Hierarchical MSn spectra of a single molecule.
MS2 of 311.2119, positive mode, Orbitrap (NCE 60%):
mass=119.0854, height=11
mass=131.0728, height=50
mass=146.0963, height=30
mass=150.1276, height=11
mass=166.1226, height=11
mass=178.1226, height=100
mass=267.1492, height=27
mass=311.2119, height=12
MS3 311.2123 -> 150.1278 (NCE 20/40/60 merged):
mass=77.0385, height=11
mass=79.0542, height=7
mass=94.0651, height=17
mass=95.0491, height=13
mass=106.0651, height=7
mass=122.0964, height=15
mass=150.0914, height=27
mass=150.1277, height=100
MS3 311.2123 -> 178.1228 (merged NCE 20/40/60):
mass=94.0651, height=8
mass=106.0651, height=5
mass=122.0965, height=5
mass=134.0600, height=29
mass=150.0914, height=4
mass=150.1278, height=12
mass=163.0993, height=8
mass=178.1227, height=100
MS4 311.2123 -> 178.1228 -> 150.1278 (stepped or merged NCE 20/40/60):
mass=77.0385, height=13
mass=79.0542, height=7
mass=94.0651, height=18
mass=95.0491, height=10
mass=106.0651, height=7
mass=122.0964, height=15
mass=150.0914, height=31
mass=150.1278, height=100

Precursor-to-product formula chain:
C20H27N2O+ -(C10H11NO)-> C10H16N+
Precursor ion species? [M+H]+. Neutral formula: C20H26N2O. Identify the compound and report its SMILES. CCN(CC)c1ccc(C=Nc2c(C)cc(C)cc2C)c(O)c1.
